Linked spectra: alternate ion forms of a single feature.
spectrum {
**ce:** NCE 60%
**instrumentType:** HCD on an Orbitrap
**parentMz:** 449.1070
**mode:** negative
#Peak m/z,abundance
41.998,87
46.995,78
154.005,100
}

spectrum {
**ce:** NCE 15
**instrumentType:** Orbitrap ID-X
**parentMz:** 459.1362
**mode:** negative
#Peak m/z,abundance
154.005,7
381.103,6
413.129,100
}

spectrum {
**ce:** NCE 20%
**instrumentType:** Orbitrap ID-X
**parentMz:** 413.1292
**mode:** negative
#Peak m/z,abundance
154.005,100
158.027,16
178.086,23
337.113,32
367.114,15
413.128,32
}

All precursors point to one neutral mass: 414.1376 from 449.1070 as [M+Cl]-, 414.1380 from 459.1362 as [M+HCOO]-, 414.1365 from 413.1292 as [M-H]-.
Elemental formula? C19H27ClN2O4S
Which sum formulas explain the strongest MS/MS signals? from the [M-H]- precursor, 337.113 C17H22ClN2OS-, 178.086 C10H12NO2-, 158.027 C6H8NO2S-
Structure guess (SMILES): COC(=O)C(CCSC)NC(=O)C(CC(C)C)NC(=O)c1ccc(Cl)cc1
